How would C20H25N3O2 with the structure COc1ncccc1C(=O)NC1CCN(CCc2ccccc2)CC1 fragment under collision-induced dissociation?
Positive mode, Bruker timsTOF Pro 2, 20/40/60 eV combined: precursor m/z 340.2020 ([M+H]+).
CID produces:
# strong, over 30%
105.071 136.040 188.144 340.203
# medium, 5 to 30%
77.040 78.035 79.055 103.055
CCS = 183.3
